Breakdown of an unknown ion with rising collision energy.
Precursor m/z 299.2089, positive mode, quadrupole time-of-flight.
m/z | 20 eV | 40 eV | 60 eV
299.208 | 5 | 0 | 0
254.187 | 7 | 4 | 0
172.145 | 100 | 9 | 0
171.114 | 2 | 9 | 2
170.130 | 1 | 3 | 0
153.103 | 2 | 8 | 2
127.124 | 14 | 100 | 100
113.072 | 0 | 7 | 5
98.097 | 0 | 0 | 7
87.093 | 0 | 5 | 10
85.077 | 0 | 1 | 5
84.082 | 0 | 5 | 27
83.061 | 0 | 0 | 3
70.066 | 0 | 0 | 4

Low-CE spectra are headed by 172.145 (C8H18N3O+); high-CE spectra are headed by 127.124 (C7H15N2+).
Adduct: [M+H]+
Fragments: 172.145 C8H18N3O+; 127.124 C7H15N2+; 87.093 C4H11N2+; 84.082 C5H10N+
Formula: C14H26N4O3
Smiles: CC(C)(C(N)=O)N1CCN(C(=O)NCC2CCCO2)CC1
Name: 4-(1-carbamoyl-1-methylethyl)-N-[(oxolan-2-yl)methyl]piperazine-1-carboxamide
